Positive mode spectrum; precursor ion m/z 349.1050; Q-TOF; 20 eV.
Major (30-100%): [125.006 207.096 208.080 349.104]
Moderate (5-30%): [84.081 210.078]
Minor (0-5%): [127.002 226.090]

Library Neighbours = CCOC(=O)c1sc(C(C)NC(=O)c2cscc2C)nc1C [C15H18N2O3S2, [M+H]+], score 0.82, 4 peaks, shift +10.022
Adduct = [M+H]+
Candidate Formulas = C11H17ClF4N4O2 (+0.3 ppm), C17H20N2O2S2 (+3.2 ppm), C10H23ClFN4O2PS (+7.3 ppm), C14H16N6O3S (-7.9 ppm), C13H24Cl2F2N2S (-8.1 ppm); 108 CHNOPSFCl formulas within 10 ppm
Formula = C17H20N2O2S2
Precursor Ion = C17H21N2O2S2+
Smiles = Cc1cscc1C(=O)NCC(NC(=O)c1cscc1C)C1CC1
Name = N-{1-cyclopropyl-2-[(4-methylthiophen-3-yl)formamido]ethyl}-4-methylthiophene-3-carboxamide
